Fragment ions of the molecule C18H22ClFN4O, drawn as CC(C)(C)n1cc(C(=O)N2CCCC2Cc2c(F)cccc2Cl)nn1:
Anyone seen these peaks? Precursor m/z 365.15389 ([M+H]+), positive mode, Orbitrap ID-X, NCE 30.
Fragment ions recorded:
- above 30% of base peak: 212.06374 [C11H12ClFN+]
- 5-30%: 70.02872 [C3H4NO+], 309.09140 [C14H15ClFN4O+], 125.04575 [C4H5N4O+]
- below 5%: 245.10857, 281.08530, 263.07461, 236.06374
